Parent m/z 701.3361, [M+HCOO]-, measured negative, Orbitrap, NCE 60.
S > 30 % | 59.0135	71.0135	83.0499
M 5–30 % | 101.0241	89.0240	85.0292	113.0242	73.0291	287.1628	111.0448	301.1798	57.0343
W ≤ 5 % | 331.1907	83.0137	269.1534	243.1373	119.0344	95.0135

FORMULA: C33H52O13
SMILES: O=C(C1CC1(CO)COC1OC(CO)C(O)C(O)C1O)C(C)(O)C1C(O)CC2C3CC=C4CC(O)CC(O)C4(C)C3C(O)CC21C
